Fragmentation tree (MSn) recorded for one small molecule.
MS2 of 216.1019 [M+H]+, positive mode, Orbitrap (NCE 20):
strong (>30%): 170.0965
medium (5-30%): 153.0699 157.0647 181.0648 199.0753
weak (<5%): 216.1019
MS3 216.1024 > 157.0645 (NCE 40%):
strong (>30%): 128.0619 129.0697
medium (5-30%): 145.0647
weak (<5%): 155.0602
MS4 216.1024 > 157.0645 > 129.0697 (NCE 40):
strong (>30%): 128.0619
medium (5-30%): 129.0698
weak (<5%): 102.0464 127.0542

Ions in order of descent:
C13H14NO2+ -(C2H5NO)-> C11H9O+ -(CO)-> C10H9+
Q: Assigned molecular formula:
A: C13H13NO2
Q: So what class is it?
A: Benzenoids / Naphthalenes
Q: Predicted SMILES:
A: NC(Cc1ccc2ccccc2c1)C(=O)O
Q: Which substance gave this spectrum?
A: 3-(2-Naphthyl)-L-alanine
